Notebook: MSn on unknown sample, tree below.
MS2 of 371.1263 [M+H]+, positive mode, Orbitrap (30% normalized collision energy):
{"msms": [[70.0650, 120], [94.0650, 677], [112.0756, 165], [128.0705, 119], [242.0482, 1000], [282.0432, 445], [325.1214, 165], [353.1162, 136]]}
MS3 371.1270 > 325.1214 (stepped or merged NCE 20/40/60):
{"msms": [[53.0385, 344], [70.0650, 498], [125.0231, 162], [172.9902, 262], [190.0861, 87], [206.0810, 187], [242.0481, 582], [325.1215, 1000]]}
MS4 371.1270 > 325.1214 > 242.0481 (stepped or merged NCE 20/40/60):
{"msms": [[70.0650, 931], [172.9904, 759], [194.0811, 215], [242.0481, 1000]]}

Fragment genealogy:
C16H23N2O6S+ -(CH2O2)-> C15H21N2O4S+ -(C5H9N)-> C10H12NO4S+
Which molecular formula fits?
C16H22N2O6S
Connectivity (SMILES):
C(=O)(c1cc(S(=O)(=O)N2CCCC2)c(C)o1)N1CCCC(C(=O)O)C1
